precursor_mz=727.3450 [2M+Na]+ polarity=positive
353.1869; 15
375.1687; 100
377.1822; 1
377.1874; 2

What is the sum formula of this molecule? C21H24N2O3. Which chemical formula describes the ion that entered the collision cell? C42H48N4NaO6+. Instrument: Bruker timsTOF Pro 2. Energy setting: 20 eV. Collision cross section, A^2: 288.7.
